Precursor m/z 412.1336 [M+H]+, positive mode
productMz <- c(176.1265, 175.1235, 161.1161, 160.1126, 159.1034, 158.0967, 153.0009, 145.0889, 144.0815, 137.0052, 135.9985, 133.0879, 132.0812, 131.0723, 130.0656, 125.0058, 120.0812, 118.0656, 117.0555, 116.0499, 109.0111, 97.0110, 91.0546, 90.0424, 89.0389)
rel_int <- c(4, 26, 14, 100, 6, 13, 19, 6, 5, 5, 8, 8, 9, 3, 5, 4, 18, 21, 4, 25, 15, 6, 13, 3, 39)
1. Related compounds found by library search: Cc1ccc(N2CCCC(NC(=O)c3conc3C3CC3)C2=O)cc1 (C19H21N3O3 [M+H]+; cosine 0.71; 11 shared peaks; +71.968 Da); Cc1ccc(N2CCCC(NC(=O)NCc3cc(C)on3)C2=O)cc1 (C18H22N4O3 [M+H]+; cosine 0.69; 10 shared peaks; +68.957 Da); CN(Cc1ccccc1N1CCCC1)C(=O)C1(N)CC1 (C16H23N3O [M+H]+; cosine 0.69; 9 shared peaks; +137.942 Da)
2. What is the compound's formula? C21H21N3O4S
3. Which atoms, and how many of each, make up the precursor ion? C21H22N3O4S+
4. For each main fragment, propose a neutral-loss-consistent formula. 175.1235 C11H15N2+, 160.1126 C11H14N+, 158.0967 C11H12N+, 153.0009 C7H5O2S+, 120.0812 C8H10N+, 118.0656 C8H8N+, 116.0499 C8H6N+, 89.0389 C7H5+
5. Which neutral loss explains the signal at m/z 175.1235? C10H7NO4S
6. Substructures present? lactam; sulfonamide; benzene ring
7. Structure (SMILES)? Cc1ccc(N2CCCC(NS(=O)(=O)c3ccccc3-c3ccno3)C2=O)cc1
8. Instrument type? Bruker timsTOF Pro 2
9. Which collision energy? 60 eV
10. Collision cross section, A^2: 193.5
